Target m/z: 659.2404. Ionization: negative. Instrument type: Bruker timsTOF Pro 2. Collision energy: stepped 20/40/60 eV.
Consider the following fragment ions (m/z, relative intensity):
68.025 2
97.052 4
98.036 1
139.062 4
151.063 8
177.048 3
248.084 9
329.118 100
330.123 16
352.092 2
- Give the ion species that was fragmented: [2M-H]-
- What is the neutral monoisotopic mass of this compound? 330.1241
- What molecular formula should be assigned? C15H15FN6O2
- What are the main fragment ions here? 248.084 C12H11FN3O2-, 151.063 C6H7N4O-, 139.062 C5H7N4O-, 97.052 C3H5N4-
- Compound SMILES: O=C(CCCc1nc(-c2ccc(F)cc2)no1)NCc1c[nH]nn1
